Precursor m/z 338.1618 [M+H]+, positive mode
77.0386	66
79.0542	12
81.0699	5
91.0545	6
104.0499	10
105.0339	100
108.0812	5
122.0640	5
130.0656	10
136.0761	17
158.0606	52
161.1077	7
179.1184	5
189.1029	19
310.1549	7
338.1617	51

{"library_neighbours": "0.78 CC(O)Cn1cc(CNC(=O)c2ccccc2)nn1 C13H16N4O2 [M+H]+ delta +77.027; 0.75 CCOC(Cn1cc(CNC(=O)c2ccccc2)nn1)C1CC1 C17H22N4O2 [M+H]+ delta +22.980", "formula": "C18H19N5O2", "precursor_ion": "C18H20N5O2+", "smiles": "O=C(NCc1cn(Cc2noc3c2CCCC3)nn1)c1ccccc1", "name": "N-({1-[(4,5,6,7-tetrahydro-1,2-benzoxazol-3-yl)methyl]-1H-1,2,3-triazol-4-yl}methyl)benzamide", "instrument": "Bruker timsTOF Pro 2", "collision_energy": "stepped 20/40/60 eV", "ccs": "188.4"}
